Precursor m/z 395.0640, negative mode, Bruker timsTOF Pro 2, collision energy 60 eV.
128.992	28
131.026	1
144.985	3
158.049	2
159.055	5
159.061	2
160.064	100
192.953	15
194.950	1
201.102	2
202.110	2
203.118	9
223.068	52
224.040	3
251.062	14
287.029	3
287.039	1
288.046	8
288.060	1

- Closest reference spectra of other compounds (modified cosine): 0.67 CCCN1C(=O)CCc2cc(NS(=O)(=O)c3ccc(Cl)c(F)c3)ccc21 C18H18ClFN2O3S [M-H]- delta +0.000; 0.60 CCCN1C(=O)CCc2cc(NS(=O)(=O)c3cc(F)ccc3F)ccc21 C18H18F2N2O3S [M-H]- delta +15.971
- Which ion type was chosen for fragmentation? [M-H]-
- Which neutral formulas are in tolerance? C18H18ClFN2O3S (+0.5 ppm), C11H22Cl2N2O9 (+2.6 ppm), C10H22ClN2O10P (+3.1 ppm), C14H18ClFN2O8 (-5.8 ppm); 221 CHNOPSFCl formulas within 10 ppm
- Assigned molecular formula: C18H18ClFN2O3S
- How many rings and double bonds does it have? 10
- Canonical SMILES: CCCN1C(=O)CCc2cc(NS(=O)(=O)c3cc(F)ccc3Cl)ccc21
